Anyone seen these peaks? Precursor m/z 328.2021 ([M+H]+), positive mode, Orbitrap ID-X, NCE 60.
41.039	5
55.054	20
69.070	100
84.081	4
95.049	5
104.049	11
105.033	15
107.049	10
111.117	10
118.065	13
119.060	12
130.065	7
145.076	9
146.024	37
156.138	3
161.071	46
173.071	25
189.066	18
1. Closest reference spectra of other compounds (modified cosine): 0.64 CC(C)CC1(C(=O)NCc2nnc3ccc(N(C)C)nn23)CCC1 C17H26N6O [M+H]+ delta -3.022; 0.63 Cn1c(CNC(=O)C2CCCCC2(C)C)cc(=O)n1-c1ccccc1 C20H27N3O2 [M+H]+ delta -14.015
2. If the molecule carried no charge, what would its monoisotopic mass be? 327.1947
3. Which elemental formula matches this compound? C19H25N3O2
4. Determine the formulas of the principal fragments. 189.066 C10H9N2O2+; 173.071 C10H9N2O+; 161.071 C9H9N2O+; 69.070 C5H9+; 55.054 C4H7+
5. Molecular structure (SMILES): C1CC(C(=O)NCCc2nnc(-c3ccccc3)o2)CCC1(C)C
